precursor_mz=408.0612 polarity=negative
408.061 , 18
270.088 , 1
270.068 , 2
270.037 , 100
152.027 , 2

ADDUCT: [M-H]-
NEUTRAL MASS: 409.0685
CANDIDATE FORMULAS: C18H20ClN3O2S2 (-0.2 ppm), C17H22Cl2FNO3S (+0.8 ppm), C13H21Cl2N7S2 (+1.9 ppm), C16H25ClNO3PS2 (-4.2 ppm); 111 CHNOPSFCl formulas within 5 ppm
FORMULA: C18H20ClN3O2S2
RDBE: 10
NAME: N-[2-(4-CHLOROPHENYL)ETHYL]-2,5-DIMETHYL-4-(3-METHYL-1H-PYRAZOL-5-YL)THIOPHENE-3-SULFONAMIDE
SMILES: Cc1cc(-c2c(C)sc(C)c2S(=O)(=O)NCCc2ccc(Cl)cc2)n[nH]1
INSTRUMENT: Orbitrap ID-X
COLLISION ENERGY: 20% (normalized)
